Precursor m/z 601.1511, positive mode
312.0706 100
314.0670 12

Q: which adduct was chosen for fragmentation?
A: [2M+Na]+
Q: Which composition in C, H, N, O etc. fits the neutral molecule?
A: C12H19NO3S2
Q: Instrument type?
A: Bruker timsTOF Pro 2
Q: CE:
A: 20 eV
Q: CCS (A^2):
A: 235.9
